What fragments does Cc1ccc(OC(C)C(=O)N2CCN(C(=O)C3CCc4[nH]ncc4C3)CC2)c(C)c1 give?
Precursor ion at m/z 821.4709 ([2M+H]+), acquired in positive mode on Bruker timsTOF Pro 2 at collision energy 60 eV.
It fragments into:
263.1751/100; 261.1383/3; 235.1567/13; 149.0959/10; 140.0963/4; 121.0765/28; 87.0911/10
